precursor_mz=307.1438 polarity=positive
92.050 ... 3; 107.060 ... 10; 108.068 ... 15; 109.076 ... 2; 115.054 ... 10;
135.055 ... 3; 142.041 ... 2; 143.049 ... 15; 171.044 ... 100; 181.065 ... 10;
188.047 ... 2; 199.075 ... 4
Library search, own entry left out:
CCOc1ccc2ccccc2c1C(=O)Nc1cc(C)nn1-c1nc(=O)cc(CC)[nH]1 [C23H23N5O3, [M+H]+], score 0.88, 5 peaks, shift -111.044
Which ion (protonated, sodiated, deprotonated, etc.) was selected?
[M+H]+
What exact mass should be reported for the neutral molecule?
306.1368
Which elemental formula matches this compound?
C19H18N2O2
What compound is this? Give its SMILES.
CCOc1ccc2ccccc2c1C(=O)NCc1cccnc1
Which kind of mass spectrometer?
Orbitrap ID-X
Collision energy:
NCE 60
